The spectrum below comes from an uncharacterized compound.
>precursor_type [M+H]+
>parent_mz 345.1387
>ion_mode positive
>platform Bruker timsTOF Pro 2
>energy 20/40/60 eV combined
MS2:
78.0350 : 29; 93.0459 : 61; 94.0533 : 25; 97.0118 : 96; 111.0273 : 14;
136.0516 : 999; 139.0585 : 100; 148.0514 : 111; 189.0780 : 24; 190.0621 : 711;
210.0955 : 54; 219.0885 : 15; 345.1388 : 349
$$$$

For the [M+H]+ case the neutral comes to 345.1387 - 1.0073 = 344.1314 Da.
Candidate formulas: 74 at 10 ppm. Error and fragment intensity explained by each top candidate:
C10H20N10S2 +0.1 ppm, 100%
C12H15F3N8O -1.9 ppm, 100%
C17H20N4O2S +2.1 ppm, 100%
Equally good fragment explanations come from C17H20N4O2S and C10H20N10S2. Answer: C17H20N4O2S, with +2.1 ppm error and RDBE 10.
Breaking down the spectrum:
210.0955 C11H16NOS+, loss of C6H5N3O
190.0621 C9H8N3O2+, loss of C8H13NS
148.0514 C7H6N3O+, loss of C10H15NOS
139.0585 C8H11S+, loss of C9H10N4O2
136.0516 C6H6N3O+, loss of C11H15NOS
Here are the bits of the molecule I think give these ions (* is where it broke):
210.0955 *CCC(=O)NCC(C)(C)c1cccs1
190.0621 *C(=O)CCn1nc2ccccn2c1=O
148.0514 *Cn1nc2ccccn2c1=O
139.0585 *CC(C)(C)c1cccs1
Formula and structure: C17H20N4O2S; CC(C)(CNC(=O)CCn1nc2ccccn2c1=O)c1cccs1
